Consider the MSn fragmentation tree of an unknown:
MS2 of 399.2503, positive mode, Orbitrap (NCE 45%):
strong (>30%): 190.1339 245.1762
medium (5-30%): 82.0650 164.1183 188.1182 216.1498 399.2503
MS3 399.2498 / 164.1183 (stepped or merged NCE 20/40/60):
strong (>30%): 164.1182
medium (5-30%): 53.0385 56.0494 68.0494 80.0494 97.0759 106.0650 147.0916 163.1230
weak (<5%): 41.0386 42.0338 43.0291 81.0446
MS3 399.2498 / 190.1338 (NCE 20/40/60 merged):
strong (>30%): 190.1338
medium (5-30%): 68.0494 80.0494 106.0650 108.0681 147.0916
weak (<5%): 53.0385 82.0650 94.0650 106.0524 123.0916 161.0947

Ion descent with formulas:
C21H31N6O2+, minus C12H17N3O2 gives C9H14N3+
C21H31N6O2+, minus C10H15N3O2 gives C11H16N3+
{"adduct": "[M+H]+", "formula": "C21H30N6O2", "smiles": "Cc1nc(C2CC2)nc(N2CCN(Cc3nnc(C4CCOCC4)o3)CC2)c1C"}
